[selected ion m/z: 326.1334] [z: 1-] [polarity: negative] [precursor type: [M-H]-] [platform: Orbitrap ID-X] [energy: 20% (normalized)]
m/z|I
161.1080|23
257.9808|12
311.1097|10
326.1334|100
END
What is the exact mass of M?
327.1405
Neutral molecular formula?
C18H21N3OS
PRECURSOR_FORMULA:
C18H20N3OS-
Major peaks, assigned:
311.1097 C17H17N3OS-, 161.1080 C10H13N2-
Translate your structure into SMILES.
COc1ccc(NC(=S)N2CCN(c3ccccc3)CC2)cc1
Compound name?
N-(4-methoxyphenyl)-4-phenylpiperazine-1-carbothioamide
